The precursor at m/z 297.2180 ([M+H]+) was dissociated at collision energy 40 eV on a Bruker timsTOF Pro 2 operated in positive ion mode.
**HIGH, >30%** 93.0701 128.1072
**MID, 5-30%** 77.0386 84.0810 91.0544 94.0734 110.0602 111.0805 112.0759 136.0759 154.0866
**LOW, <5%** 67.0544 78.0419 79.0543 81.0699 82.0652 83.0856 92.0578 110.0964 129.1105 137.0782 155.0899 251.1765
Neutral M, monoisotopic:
296.2100
Q: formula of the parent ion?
C16H29N2O3+
Assigned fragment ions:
154.0866 C8H12NO2+, 136.0759 C8H10NO+, 128.1072 C7H14NO+, 110.0602 C6H8NO+, 93.0701 C7H9+, 91.0544 C7H7+, 84.0810 C5H10N+, 77.0386 C6H5+
Any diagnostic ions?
84.0810 = tetrahydropyridinium (piperidine type)
What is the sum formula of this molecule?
C16H28N2O3
Which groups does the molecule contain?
alcohol; urea; piperidine; pyrrolidine
Best-matching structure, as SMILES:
CCOC1CC(CCNC(=O)N2C3CCC2CC(O)C3)C1
